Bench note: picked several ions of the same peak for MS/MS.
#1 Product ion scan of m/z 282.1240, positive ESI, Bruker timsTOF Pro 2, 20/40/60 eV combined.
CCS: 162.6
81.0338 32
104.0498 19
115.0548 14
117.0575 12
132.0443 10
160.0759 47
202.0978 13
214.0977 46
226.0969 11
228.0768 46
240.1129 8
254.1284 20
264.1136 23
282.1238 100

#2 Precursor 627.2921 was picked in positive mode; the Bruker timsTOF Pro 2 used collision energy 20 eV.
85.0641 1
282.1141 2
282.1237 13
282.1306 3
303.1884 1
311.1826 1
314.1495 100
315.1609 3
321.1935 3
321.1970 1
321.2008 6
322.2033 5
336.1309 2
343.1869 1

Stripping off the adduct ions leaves 313.1429 from 282.1240 as [M+H-CH3OH]+; 313.1424 from 627.2921 as [2M+H]+.
Question: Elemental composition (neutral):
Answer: C17H19N3O3
Question: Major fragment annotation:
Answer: from the [2M+H]+ precursor, 314.1495 C17H20N3O3+; 282.1237 C16H16N3O2+
Question: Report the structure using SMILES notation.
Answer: COC(c1nc(-c2cccc(N3CCCC3=O)c2)no1)C1CC1
